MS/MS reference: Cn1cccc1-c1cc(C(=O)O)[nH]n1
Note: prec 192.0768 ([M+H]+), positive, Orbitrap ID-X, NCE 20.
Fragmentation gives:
mz,intensity
118.0649,44
174.0664,95
192.0769,999
